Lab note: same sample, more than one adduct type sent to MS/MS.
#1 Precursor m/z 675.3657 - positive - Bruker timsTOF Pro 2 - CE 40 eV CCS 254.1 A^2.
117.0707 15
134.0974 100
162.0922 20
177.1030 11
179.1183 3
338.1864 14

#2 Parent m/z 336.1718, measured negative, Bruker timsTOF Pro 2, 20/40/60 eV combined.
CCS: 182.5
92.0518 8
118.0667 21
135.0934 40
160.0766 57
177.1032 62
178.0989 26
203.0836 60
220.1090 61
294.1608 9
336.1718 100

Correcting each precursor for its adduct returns 337.1792 from 675.3657 as [2M+H]+, 337.1791 from 336.1718 as [M-H]-.
Question: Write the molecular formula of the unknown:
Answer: C20H23N3O2
Question: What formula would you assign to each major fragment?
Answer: from the [2M+H]+ precursor, 338.1864 C20H24N3O2+, 177.1030 C10H13N2O+, 162.0922 C10H12NO+, 134.0974 C9H12N+, 117.0707 C9H9+
Question: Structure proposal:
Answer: CC(=O)Nc1cccc(C(C)NC(=O)NC2Cc3ccccc3C2)c1
